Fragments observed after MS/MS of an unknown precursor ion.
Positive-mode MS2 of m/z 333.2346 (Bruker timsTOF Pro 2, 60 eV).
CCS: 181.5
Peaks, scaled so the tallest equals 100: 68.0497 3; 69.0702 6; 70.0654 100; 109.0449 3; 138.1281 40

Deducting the [M+H]+ adduct from the precursor gives 333.2346 - 1.0073 = 332.2273 Da.
Taking C20H29FN2O from the 14 candidates at 10 ppm (+2.8 ppm error, RDBE 7).
Candidate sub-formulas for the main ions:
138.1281 C9H16N+, loss of C11H14FNO
109.0449 C7H6F+, loss of C13H24N2O; fluorobenzyl
70.0654 C4H8N+, loss of C16H22FNO; pyrrolinium (proline/pyrrolidine immonium)
69.0702 C5H9+, loss of C15H21FN2O
68.0497 C4H6N+, loss of C16H24FNO
Everything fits C(=O)(NCC(C)(C)c1cccc(F)c1)C1CCCN1C1CCCC1, a C20H29FN2O molecule.
